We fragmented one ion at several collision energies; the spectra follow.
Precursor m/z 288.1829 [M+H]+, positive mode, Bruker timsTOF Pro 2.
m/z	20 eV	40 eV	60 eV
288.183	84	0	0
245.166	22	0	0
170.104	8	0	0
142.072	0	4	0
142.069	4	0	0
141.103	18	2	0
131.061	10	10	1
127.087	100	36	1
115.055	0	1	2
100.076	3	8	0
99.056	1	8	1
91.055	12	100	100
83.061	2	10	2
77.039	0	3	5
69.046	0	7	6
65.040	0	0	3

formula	C15H21N5O
smiles	c1ccc(CCCn2nnnc2N2CCCOCC2)cc1
